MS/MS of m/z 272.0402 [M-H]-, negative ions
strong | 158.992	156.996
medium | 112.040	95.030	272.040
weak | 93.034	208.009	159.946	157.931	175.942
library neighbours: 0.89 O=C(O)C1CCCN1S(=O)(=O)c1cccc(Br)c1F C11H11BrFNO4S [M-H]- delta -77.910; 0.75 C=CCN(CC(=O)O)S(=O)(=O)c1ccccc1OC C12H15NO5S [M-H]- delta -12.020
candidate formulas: C11H12FNO4S (+1.4 ppm), C11H10ClF2N3O (-2.1 ppm), C12H8FN5S (-3.5 ppm), C6H13ClFN5O2S (+4.5 ppm); 17 CHNOPSFCl formulas within 5 ppm
formula: C11H12FNO4S
fragments: 158.992 C6H4FO2S-; 112.040 C5H6NO2-; 95.030 C6H4F-
smiles: O=C(O)C1CCCN1S(=O)(=O)c1ccccc1F
instrument: Orbitrap ID-X
collision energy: NCE 20
